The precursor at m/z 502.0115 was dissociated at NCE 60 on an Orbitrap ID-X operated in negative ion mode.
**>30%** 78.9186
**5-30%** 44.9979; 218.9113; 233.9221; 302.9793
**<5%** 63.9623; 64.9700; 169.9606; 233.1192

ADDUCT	[M+HCOO]-
FORMULA	C17H20BrN3O3S2
FRAGMENTS	233.9221 C6H5BrNO2S-; 218.9113 C6H4BrO2S-; 78.9186 Br-
DIAGNOSTIC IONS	78.9186 = bromide
SMILES	CC(NC(=O)N1CCN(S(=O)(=O)c2cccc(Br)c2)CC1)c1cccs1
